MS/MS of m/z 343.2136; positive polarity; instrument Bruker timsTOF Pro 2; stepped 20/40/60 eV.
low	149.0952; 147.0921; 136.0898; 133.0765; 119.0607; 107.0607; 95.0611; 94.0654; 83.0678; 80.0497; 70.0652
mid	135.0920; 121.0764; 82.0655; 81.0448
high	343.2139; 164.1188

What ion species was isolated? [M+H]+. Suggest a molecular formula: C19H26N4O2. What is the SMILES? Cc1cccc(OCCNC(=O)CN2CCCC(c3ccn[nH]3)C2)c1.
